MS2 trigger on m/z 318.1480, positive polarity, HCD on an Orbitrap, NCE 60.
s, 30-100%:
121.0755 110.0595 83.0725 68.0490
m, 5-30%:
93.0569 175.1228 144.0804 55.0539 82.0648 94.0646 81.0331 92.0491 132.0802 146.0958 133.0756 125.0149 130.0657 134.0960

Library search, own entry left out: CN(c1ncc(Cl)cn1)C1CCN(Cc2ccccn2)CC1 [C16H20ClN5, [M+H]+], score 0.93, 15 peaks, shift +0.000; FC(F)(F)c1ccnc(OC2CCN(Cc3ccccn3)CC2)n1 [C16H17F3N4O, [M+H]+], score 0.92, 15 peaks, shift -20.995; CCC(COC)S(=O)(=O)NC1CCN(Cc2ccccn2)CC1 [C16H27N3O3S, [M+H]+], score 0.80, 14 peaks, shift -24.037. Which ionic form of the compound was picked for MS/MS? [M+H]+. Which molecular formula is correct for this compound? C21H19NO2. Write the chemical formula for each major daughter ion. 94.0646 C6H8N+; 93.0569 C6H7N+; 92.0491 C6H6N+. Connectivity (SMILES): Cc1ccc(C(=O)Nc2cccc(C(O)c3ccccc3)c2)cc1.
